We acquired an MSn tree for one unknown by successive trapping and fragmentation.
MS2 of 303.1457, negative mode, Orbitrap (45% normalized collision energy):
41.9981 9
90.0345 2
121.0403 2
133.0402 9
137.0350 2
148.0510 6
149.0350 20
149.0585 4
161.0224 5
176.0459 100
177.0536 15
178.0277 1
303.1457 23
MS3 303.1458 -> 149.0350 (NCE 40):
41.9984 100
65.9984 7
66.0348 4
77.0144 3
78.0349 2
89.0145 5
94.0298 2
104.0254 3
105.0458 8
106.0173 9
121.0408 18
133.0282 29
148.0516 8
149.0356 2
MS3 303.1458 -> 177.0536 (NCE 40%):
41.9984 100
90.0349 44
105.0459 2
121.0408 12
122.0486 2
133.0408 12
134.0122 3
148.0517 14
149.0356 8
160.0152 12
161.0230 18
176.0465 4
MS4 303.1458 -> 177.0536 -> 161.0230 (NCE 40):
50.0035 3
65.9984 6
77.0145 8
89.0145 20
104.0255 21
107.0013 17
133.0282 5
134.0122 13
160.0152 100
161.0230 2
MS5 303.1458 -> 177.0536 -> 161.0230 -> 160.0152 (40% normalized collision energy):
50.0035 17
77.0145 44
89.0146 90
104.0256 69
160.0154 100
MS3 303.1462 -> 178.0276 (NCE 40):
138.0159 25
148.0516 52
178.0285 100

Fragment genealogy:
C15H19N4O3- -(C8H14N2O)-> C7H5N2O2-
C15H19N4O3- -(C7H12NO)-> C8H7N3O2- -(CH4)-> C7H3N3O2- -(H)-> C7H2N3O2-
What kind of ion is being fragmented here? [M-H]-. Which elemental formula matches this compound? C15H20N4O3. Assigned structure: CC1CCN(C(=O)C(=O)N2CCc3c(nc[nH]c3=O)C2)CC1.
